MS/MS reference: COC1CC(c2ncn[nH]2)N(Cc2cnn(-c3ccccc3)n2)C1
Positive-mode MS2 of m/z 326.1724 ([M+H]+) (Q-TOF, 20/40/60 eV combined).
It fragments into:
(77.0396, 17) C6H5+; (103.0549, 70); (131.0612, 2); (135.0672, 5) C6H7N4+; (158.0720, 100) C9H8N3+; (167.0936, 4) C7H11N4O+; (227.1048, 4); (257.1403, 27) C14H17N4O+; (294.1463, 3) C15H16N7+; (326.1731, 80) C16H20N7O+
